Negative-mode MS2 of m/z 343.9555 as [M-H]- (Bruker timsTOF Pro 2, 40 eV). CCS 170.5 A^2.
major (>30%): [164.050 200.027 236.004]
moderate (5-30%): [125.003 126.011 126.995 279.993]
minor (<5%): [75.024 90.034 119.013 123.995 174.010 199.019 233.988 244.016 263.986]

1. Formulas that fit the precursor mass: C13H9Cl2NO4S (-0.5 ppm), C9H10ClFNO6PS (-3.3 ppm), C13H6Cl2FNO5 (+6.0 ppm), C9H4ClF4N3O3S (+8.6 ppm); 82 CHNOPSFCl formulas within 10 ppm
2. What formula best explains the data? C13H9Cl2NO4S
3. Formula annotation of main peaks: 126.995 C6H4ClO-, 126.011 C6H5ClN-, 90.034 C6H4N-
4. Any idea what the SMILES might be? Clc1ccc(NS(=O)(=O)c2ccc(C(=O)O)cc2Cl)cc1
